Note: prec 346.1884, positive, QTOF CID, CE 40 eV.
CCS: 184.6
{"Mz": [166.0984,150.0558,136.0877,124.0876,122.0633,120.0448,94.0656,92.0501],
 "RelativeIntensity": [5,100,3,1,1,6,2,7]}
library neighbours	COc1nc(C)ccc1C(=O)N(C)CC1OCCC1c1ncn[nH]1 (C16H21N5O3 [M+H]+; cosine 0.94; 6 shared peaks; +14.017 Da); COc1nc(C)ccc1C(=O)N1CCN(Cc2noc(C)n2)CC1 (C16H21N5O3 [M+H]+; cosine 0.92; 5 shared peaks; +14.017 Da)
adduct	[M+H]+
formula	C17H23N5O3
fragments	166.0984 C8H12N3O+; 150.0558 C8H8NO2+; 120.0448 C7H6NO+; 92.0501 C6H6N+
smiles	COc1nc(C)ccc1C(=O)N(C)CC1OCCC1c1nc(C)n[nH]1
